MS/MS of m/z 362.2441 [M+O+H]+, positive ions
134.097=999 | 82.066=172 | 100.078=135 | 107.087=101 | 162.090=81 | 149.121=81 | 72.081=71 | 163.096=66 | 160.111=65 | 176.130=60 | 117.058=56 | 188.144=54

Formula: C20H31N3O2
Fragments: 162.090 C10H12NO+, 149.121 C10H15N+, 134.097 C9H12N+, 100.078 C5H10NO+, 82.066 C5H8N+
Smiles: CC(C)(C)c1ccc(C(=O)N(CC2CC2)CC2CN(C)CCO2)nc1
Instrument: Bruker timsTOF Pro 2
Collision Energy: 60 eV
Ccs: 195.3
